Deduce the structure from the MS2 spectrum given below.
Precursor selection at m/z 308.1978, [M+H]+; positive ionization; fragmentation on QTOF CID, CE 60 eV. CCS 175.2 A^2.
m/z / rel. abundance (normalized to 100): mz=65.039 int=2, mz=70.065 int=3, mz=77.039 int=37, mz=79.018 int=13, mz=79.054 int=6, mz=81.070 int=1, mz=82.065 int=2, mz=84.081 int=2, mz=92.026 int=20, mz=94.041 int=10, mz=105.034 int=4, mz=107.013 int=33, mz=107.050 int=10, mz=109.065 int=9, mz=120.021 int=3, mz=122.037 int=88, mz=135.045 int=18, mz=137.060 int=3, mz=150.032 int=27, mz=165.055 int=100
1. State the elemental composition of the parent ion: C16H26N3O3+
2. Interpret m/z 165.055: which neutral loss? C7H17N3
3. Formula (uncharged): C16H25N3O3
4. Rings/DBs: 6
5. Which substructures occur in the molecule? amide, methoxy, tertiary amine, benzene ring, piperazine
6. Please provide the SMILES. COc1ccc(C(=O)NCC2CN(C)CCN2C)c(OC)c1
7. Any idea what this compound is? N-[(1,4-dimethylpiperazin-2-yl)methyl]-2,4-dimethoxybenzamide
